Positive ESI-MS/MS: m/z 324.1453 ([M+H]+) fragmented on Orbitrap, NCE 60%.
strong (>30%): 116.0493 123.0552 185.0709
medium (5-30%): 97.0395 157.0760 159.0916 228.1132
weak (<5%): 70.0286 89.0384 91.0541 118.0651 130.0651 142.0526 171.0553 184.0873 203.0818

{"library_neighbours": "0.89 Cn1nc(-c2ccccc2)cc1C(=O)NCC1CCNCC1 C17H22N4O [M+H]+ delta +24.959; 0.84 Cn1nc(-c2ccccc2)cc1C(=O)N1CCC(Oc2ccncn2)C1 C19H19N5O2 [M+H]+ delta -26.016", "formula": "C17H17N5O2", "fragments": "185.0709 C11H9N2O+, 157.0760 C10H9N2+, 123.0552 C6H7N2O+", "smiles": "n1c(-c2ccccc2)cc(C(=O)NCCn2ncccc2=O)n1C"}
